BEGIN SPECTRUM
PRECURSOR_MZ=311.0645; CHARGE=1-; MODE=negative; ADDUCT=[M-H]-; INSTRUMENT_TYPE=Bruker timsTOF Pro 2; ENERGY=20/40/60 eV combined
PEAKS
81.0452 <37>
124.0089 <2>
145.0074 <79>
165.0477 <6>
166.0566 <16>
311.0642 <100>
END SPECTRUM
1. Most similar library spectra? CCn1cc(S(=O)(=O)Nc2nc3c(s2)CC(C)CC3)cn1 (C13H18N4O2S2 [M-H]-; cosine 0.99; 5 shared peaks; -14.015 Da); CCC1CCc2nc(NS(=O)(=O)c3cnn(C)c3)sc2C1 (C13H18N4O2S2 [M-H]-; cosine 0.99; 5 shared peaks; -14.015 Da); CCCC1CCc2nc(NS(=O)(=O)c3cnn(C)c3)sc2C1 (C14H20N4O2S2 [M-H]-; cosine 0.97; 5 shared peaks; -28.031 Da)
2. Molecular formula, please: C12H16N4O2S2
3. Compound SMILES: CC1CCc2nc(NS(=O)(=O)c3cnn(C)c3)sc2C1
